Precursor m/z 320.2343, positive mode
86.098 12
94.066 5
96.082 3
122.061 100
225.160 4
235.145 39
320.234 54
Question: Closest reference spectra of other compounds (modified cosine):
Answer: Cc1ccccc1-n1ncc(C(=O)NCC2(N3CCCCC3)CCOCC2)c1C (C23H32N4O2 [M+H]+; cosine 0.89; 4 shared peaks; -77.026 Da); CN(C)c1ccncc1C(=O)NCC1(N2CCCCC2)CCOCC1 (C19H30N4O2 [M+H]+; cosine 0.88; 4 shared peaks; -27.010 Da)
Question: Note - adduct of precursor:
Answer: [M+H]+
Question: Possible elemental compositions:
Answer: C16H34NO3P (-1.9 ppm), C18H29N3O2 (+3.3 ppm), C13H27F2N7 (-8.1 ppm), C11H26FN9O (+8.1 ppm); 10 CHNOPSFCl formulas within 10 ppm
Question: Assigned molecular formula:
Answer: C18H29N3O2
Question: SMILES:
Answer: c1cc(C(=O)NCC2(N3CCCCC3)CCOCC2)n(C)c1C
Question: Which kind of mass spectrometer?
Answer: Bruker timsTOF Pro 2
Question: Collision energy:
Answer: 20/40/60 eV combined
Question: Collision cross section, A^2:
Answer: 178.3
